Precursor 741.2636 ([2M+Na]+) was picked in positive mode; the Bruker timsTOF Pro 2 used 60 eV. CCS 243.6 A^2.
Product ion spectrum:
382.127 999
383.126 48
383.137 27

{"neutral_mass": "359.1369", "formula": "C19H21NO6", "fragments": "382.127 C19H21NNaO6+"}
